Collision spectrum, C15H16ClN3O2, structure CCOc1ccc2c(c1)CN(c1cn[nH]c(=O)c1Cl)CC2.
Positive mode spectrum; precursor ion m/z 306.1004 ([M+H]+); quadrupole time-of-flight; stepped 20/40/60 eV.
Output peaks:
306.1009 = 100%, 158.0123 = 53%, 270.1240 = 10%, 242.0933 = 5%, 121.0652 = 5%, 133.0658 = 3%, 131.0498 = 2%
Collision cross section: 172.3
